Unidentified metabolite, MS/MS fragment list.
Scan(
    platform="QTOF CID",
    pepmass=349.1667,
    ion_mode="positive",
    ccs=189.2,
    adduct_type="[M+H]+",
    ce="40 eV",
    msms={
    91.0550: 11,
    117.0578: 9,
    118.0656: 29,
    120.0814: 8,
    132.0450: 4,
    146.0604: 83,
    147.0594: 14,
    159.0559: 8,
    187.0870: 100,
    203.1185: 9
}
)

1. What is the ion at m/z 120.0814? C8H10N+
2. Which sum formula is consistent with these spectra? C20H20N4O2
3. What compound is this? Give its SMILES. CC(Cn1ncc2ccccc2c1=O)NC(=O)C1CC1c1ccncc1
